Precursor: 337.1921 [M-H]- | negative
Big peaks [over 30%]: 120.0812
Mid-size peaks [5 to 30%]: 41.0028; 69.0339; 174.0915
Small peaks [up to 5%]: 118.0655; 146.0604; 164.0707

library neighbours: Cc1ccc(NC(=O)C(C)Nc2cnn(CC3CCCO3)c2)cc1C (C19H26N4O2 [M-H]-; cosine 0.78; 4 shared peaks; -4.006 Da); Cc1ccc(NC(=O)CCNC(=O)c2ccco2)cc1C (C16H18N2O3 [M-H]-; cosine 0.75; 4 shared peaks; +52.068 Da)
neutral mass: 338.1994
candidate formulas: C21H26N2O2 (-0.2 ppm), C13H28ClFN6O (-1.0 ppm), C11H24F2N8O2 (+1.0 ppm), C16H26F4N2O (+3.7 ppm); 13 CHNOPSFCl formulas within 5 ppm
formula: C21H26N2O2
fragments: 69.0339 C4H5O-; 41.0028 C2HO-
smiles: Cc1ccc(NC(=O)CCCC(=O)Nc2ccc(C)c(C)c2)cc1C
instrument: Orbitrap ID-X
collision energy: 60% (normalized)
